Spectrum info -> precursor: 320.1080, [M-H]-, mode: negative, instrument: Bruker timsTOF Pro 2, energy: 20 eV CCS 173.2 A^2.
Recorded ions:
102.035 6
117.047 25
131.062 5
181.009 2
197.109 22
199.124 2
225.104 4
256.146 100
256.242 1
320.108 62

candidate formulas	C15H19N3O3S (+1.8 ppm), C11H18F2N5O2P (-4.2 ppm), C9H21F2N3O5S (-5.4 ppm), C11H21ClN5O2P (+9.8 ppm); 51 CHNOPSFCl formulas within 10 ppm
formula	C15H19N3O3S
precursor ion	C15H18N3O3S-
smiles	C1CCCCC1(NS(=O)(=O)c1ccc(C#N)cc1)C(=O)NC
